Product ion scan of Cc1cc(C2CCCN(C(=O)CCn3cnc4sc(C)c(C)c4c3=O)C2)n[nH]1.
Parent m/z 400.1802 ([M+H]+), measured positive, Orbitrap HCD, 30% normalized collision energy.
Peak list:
112.1119;6 = C7H14N+
166.1338;6 = C9H16N3+
181.0431;27 = C8H9N2OS+
220.1446;100 = C12H18N3O+
235.0538;92 = C11H11N2O2S+
